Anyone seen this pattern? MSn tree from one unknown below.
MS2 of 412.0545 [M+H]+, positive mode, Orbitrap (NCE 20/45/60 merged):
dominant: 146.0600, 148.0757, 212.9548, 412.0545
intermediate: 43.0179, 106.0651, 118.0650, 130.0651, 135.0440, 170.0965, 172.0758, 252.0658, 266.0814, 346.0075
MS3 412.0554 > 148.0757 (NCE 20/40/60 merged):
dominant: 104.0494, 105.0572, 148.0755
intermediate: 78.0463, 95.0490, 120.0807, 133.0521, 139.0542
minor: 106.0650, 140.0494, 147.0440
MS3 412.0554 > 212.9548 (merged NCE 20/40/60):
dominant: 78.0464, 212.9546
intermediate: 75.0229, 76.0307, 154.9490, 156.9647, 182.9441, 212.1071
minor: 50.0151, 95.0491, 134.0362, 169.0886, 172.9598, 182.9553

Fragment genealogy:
C21H19BrNO3+ -(C12H9BrO2)-> C9H10NO+
C21H19BrNO3+ -(C13H13NO)-> C8H6BrO2+
Which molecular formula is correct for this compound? C21H18BrNO3
Chemical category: Organoheterocyclic compounds > Quinolines and derivatives > Hydroquinolines
Annotated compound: GPR30 Agonist, G-1
Give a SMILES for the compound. c1(C2Nc3ccc(C(C)=O)cc3C3C=CCC32)cc2c(cc1Br)OCO2
